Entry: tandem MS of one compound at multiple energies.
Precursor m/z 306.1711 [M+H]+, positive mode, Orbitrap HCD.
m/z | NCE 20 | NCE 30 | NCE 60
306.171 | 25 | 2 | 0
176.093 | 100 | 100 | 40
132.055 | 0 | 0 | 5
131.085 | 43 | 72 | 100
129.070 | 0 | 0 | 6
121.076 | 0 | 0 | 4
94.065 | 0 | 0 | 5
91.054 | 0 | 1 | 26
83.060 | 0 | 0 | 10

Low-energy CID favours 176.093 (C8H10N5+), whereas high-energy CID favours 131.085 (C10H11+).
fragments: 176.093 C8H10N5+; 131.085 C10H11+; 91.054 C7H7+; 83.060 C4H7N2+
formula: C18H19N5
smiles: Cc1cnn(-c2cc(NC3CCCc4ccccc43)ncn2)c1
name: 6-(4-methyl-1H-pyrazol-1-yl)-N-(1,2,3,4-tetrahydronaphthalen-1-yl)pyrimidin-4-amine
